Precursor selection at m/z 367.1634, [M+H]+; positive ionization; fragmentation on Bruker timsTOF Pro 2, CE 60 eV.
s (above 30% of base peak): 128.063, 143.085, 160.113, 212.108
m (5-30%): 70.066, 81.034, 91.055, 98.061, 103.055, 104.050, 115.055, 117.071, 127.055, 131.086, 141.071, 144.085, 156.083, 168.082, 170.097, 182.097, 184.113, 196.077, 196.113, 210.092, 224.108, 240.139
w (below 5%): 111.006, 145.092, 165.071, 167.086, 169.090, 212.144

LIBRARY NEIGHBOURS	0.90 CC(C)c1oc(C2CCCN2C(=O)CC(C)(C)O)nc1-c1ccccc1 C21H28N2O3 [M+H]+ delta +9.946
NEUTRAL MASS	366.1555
FORMULA	C19H21F3N2O2
FRAGMENTS	111.006 C3H2F3O+; 98.061 C5H8NO+; 81.034 C5H5O+; 70.066 C4H8N+
SMILES	CC(C)c1oc(C2CCCN2C(=O)CC(F)(F)F)nc1-c1ccccc1
